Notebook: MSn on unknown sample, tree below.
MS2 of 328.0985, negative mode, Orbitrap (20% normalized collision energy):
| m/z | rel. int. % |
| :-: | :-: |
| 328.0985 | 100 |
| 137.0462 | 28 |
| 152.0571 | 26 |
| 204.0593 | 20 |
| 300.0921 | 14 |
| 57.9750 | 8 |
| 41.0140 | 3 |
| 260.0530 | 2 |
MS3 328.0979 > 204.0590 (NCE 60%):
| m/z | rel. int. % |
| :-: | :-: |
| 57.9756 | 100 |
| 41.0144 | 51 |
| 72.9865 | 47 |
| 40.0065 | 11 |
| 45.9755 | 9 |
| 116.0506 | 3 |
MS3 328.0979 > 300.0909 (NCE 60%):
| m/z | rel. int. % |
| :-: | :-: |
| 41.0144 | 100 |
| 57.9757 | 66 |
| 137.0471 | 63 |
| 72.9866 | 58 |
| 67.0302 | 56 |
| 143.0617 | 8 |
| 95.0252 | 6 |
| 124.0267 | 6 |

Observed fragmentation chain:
C14H14N7OS- -(C4H4N4O)-> C10H10N3S-
C14H14N7OS- -(N2)-> C14H14N5OS-
What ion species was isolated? [M-H]-. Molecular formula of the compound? C14H15N7OS. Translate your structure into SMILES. CC(C(=O)Nc1nnc(CCc2ccccc2)s1)n1cnnn1.
